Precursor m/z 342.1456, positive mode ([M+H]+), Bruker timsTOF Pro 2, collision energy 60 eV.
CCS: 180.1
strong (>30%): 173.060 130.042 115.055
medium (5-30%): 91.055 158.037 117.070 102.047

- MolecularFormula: C18H19N3O4
- Molecular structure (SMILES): C(=O)(c1coc2ccc(CC)cc12)N1CCOCC1c1noc(C)n1
